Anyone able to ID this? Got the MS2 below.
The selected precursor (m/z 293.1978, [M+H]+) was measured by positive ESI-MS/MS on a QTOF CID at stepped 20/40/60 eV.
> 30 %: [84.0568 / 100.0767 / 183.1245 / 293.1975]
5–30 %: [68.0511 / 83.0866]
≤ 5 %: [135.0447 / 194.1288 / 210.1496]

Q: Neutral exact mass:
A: 292.1899
Q: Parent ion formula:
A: C15H25N4O2+
Q: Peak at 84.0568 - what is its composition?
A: C3H6N3+
Q: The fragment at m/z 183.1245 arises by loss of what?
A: C7H10O
Q: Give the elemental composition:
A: C15H24N4O2
Q: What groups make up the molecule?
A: amide, methoxy, pyrrolidine
Q: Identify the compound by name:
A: 3-[(2S,4R)-1-cyclohexanecarbonyl-4-methoxypyrrolidin-2-yl]-4-methyl-4H-1,2,4-triazole
Q: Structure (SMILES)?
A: COC1CC(c2nncn2C)N(C(=O)C2CCCCC2)C1
